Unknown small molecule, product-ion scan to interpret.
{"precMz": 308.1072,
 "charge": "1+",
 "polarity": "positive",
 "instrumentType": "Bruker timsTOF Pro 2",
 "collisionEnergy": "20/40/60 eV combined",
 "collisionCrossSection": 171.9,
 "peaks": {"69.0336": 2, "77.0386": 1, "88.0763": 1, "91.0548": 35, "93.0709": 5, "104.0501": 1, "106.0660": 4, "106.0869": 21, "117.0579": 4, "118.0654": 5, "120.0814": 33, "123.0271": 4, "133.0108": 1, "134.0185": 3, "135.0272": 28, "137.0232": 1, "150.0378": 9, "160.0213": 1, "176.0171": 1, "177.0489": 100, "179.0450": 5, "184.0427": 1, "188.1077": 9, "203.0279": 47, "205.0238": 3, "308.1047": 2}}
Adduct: [M+H]+
Neutral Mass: 307.0991
Precursor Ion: C14H18N3O3S+
Fragments: 203.0279 C10H7N2OS+, 177.0489 C9H9N2S+, 106.0869 C4H12NO2+
Formula: C14H17N3O3S
Rdbe: 8
Groups: alcohol; urea; benzene ring; thiazole
Smiles: O=C(Nc1ncc(-c2ccccc2)s1)NC(C)(CO)CO
